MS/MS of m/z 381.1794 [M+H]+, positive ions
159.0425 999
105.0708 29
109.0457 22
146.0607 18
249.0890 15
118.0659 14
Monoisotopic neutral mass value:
380.1712
Provide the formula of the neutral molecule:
C20H23F3N2O2
Fragment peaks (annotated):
159.0425 C8H6F3+
What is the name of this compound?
3-{[2-(ethoxymethyl)phenyl]methyl}-1-methyl-1-{[4-(trifluoromethyl)phenyl]methyl}urea
Propose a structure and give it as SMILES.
CCOCc1ccccc1CNC(=O)N(C)Cc1ccc(C(F)(F)F)cc1
MS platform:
Bruker timsTOF Pro 2
Collision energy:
40 eV
CCS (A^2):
184.8
